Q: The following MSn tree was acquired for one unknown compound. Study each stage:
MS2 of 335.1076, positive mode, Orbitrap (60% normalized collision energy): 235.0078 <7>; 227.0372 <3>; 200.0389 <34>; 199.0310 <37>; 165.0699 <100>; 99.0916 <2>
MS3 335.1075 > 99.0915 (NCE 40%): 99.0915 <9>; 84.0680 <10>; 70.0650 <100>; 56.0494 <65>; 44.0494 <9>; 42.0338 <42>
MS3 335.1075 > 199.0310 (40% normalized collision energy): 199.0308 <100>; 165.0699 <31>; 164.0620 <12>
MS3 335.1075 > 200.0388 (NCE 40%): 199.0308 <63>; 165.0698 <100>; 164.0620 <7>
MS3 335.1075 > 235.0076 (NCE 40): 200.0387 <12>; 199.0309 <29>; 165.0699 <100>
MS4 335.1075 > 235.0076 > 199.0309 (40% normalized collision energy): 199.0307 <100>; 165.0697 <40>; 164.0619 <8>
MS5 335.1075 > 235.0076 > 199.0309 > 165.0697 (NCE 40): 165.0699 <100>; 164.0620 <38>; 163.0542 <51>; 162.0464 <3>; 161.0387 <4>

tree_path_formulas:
C18H21Cl2N2+ -(C13H10Cl2)-> C5H11N2+
C18H21Cl2N2+ -(C5H13ClN2)-> C13H8Cl+
C18H21Cl2N2+ -(C5H12ClN2)-> C13H9Cl+
C18H21Cl2N2+ -(C5H12N2)-> C13H9Cl2+ -(ClH)-> C13H8Cl+
1. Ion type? [M+H]+
2. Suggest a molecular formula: C18H20Cl2N2
3. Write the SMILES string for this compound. CN1CCN(C(c2cccc(Cl)c2)c2ccccc2Cl)CC1
4. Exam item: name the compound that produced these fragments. 1-[(2-Chlorophenyl)(3-chlorophenyl)methyl]-4-methylpiperazine
